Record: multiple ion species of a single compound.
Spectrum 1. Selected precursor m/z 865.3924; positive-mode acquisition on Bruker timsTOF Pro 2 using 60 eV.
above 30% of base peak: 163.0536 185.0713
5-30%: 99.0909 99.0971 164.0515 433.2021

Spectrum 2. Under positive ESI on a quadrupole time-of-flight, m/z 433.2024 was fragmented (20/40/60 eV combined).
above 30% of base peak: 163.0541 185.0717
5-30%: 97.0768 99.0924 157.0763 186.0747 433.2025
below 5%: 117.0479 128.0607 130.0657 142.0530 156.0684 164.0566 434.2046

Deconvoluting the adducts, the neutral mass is 432.1926 from 865.3924 as [2M+H]+, 432.1951 from 433.2024 as [M+H]+.
Question: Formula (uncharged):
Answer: C20H28N6O3S
Question: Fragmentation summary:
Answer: from the [M+H]+ precursor, 185.0717 C11H9N2O+, 157.0763 C10H9N2+, 130.0657 C9H8N+, 99.0924 C5H11N2+, 97.0768 C5H9N2+
Question: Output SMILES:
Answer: Cc1cnn(-c2ccc(C(=O)N3CCN(S(=O)(=O)N4CCN(C)CC4)CC3)cc2)c1
